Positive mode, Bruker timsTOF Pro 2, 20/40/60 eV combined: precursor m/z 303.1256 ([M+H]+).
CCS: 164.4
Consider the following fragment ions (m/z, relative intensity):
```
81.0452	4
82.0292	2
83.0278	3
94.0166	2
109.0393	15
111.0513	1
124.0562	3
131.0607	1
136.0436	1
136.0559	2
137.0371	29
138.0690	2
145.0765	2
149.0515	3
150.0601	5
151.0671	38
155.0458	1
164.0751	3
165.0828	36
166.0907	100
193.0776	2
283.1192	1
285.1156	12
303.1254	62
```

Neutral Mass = 302.1179
Fragments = 285.1156 C15H14FN4O+, 166.0907 C9H11FN2+, 165.0828 C9H10FN2+, 151.0671 C8H8FN2+, 150.0601 C8H7FN2+, 124.0562 C7H7FN+, 109.0393 C5H5N2O+, 81.0452 C4H5N2+
Neutral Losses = H2O (water) to 285.1156
Formula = C15H15FN4O2
Rdbe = 10
Groups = amide; methoxy; aniline nitrogen; benzene ring; aryl fluoride
Name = 6-fluoro-4-(6-methoxypyridazine-3-carbonyl)-1-methyl-1,2,3,4-tetrahydroquinoxaline
Smiles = c1cc(C(=O)N2CCN(C)c3ccc(F)cc32)nnc1OC
